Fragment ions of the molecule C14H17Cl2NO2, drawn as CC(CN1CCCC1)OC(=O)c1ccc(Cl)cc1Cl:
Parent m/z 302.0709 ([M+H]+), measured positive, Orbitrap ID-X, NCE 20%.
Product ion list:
Ion m/z,Relative
112.1117,100
172.9557,6
223.9437,12
230.9975,22
302.0713,63
